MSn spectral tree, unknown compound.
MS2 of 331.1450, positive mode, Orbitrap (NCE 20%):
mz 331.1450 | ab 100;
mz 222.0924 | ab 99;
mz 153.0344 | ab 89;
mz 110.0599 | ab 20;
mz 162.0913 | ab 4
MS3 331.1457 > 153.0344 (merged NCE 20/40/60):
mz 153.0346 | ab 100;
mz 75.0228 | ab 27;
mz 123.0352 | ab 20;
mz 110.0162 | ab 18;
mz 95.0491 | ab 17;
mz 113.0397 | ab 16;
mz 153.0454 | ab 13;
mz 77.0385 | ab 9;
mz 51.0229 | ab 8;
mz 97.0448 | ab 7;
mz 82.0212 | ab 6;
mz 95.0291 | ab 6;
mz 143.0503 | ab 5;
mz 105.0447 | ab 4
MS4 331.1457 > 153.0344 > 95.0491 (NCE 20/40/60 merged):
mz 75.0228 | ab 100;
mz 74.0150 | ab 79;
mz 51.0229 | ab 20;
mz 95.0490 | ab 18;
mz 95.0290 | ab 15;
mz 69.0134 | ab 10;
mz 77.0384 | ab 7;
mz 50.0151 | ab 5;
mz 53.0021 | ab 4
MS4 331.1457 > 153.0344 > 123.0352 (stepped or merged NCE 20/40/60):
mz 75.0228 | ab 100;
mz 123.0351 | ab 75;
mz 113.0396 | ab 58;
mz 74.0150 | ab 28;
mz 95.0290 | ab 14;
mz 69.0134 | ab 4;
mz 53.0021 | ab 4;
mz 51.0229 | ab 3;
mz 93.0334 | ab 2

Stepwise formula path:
C18H20FN2O3+ -(C10H14N2O)-> C8H6FO2+
ADDUCT: [M+H]+
FORMULA: C18H19FN2O3
SMILES: COc1ccc(C(=O)N2CCC(Oc3ccc(C)cn3)C2)cc1F
